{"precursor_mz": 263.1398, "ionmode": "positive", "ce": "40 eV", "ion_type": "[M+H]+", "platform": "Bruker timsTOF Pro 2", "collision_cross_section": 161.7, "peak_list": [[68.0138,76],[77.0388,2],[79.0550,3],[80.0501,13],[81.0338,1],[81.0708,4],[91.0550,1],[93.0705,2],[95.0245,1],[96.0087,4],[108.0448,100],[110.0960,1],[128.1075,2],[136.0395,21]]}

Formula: C14H18N2O3
Fragments: 136.0395 C7H6NO2+, 108.0448 C6H6NO+, 96.0087 C4H2NO2+, 80.0501 C5H6N+, 68.0138 C3H2NO+
Smiles: O=C(c1conc1C1CC1)N1CC(C2CCOC2)C1
